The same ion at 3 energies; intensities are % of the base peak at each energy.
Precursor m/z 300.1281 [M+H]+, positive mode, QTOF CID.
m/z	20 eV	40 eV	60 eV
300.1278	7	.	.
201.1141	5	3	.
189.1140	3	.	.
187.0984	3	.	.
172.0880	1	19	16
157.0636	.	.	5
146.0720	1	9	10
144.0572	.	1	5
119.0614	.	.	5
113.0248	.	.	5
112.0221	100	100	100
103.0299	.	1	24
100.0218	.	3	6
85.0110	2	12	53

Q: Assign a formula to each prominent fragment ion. 172.0880 C10H10N3+, 112.0221 C5H6NS+, 103.0299 C6H3N2+. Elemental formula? C15H17N5S. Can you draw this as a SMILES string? Cc1ncsc1CN1CCN(c2ccc(C#N)cn2)CC1. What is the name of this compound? 6-{4-[(4-methyl-1,3-thiazol-5-yl)methyl]piperazin-1-yl}pyridine-3-carbonitrile.
